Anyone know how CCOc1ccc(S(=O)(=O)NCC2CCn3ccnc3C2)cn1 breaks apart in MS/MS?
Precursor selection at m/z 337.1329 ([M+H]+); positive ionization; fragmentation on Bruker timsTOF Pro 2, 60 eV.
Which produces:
mass_to_charge = [121.077, 119.061, 106.053, 107.060, 133.077, 83.061, 81.045, 135.092, 150.103, 107.037]
intensity = [1.00, 0.06, 0.05, 0.05, 0.04, 0.04, 0.04, 0.04, 0.03, 0.03]
